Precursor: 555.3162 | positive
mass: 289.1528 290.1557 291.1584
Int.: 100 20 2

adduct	[2M+Na]+
neutral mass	266.1630
formula	C14H22N2O3
fragments	289.1528 C14H22N2NaO3+
instrument	Bruker timsTOF Pro 2
collision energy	stepped 20/40/60 eV
ccs	235.2
